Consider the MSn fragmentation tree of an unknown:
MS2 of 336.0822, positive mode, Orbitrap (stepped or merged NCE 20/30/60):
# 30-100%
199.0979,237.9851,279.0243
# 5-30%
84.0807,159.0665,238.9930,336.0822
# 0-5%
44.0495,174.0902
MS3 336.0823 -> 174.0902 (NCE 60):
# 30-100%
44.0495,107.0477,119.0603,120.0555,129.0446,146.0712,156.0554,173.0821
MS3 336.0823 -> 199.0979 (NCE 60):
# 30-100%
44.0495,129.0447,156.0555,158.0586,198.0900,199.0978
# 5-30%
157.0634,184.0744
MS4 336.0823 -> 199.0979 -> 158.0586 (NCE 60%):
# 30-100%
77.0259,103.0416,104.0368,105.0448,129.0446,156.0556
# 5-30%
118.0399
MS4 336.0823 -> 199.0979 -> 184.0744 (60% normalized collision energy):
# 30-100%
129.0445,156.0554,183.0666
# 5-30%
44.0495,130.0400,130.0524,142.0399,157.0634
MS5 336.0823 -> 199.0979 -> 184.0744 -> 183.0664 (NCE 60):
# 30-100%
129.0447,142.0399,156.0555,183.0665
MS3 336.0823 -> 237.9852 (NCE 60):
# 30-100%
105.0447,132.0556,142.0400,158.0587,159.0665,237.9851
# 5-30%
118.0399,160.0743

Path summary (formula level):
C14H19BrN5+ -(C5H9BrN)-> C9H10N4+
C14H19BrN5+ -(C3H8BrN)-> C11H11N4+ -(C3H5)-> C8H6N4+
C14H19BrN5+ -(C3H8BrN)-> C11H11N4+ -(CH3)-> C10H8N4+ -(H)-> C10H7N4+
C14H19BrN5+ -(C6H12N)-> C8H7BrN4+
adduct: [M+H]+
formula: C14H18BrN5
smiles: C1CC1n1cc(Br)c2c(N3CCN(C)CC3)ncnc21
